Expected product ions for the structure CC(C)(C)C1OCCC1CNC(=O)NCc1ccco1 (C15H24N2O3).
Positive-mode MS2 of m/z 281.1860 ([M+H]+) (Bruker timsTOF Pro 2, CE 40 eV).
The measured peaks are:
INTENSE (> 30 %): 81.0334 [C5H5O+]
MODERATE (5–30 %): 158.1542 [C9H20NO+],140.1439 [C9H18N+],123.1179 [C9H15+],97.1015 [C7H13+],95.0859 [C7H11+],85.0655 [C5H9O+],81.0702 [C6H9+]
FAINT (≤ 5 %): 166.1235 [C10H16NO+],142.1238 [C8H16NO+],100.0758 [C5H10NO+],98.0598 [C5H8NO+],83.0865 [C6H11+],79.0541 [C6H7+],69.0702 [C5H9+],67.0545 [C5H7+]
